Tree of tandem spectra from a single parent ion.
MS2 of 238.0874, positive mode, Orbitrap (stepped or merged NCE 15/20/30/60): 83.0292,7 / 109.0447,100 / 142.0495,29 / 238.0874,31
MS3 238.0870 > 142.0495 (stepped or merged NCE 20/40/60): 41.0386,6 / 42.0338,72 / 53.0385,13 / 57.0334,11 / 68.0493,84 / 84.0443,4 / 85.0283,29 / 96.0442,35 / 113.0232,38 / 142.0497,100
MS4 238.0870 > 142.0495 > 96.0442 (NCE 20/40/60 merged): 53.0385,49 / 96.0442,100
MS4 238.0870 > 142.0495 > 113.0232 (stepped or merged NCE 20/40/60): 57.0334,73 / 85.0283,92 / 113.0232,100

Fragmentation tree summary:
C12H13FNO3+ -(C6H5F)-> C6H8NO3+ -(CH2O2)-> C5H6NO+
C12H13FNO3+ -(C6H5F)-> C6H8NO3+ -(CH3N)-> C5H5O3+
1. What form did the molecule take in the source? [M+H]+
2. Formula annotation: C12H12FNO3
3. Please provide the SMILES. O=C(O)C1CC(=O)N(Cc2ccccc2F)C1
